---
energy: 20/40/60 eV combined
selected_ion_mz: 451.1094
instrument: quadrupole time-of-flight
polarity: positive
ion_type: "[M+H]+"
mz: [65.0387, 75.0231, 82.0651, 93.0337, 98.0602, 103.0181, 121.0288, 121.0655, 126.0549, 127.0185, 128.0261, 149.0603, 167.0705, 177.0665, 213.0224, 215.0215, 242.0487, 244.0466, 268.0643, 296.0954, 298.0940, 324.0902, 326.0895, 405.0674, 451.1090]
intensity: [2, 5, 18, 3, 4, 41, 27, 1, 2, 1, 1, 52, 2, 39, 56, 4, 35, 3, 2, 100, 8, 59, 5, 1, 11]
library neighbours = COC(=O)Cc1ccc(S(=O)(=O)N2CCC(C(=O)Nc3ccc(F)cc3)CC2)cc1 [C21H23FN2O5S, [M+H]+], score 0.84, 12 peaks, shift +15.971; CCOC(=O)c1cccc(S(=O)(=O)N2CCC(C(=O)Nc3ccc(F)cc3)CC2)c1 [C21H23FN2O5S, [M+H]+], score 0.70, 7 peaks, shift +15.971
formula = C21H23ClN2O5S
fragments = 324.0902 C15H18NO5S+; 296.0954 C14H18NO4S+; 213.0224 C9H9O4S+
smiles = N1(S(=O)(=O)c2ccc(C(=O)OCC)cc2)CCC(C(=O)Nc2ccc(Cl)cc2)CC1
